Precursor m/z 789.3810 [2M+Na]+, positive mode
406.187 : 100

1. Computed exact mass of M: 383.1957
2. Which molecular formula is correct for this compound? C20H25N5O3
3. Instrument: Bruker timsTOF Pro 2
4. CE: 40 eV
5. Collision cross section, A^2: 269.2
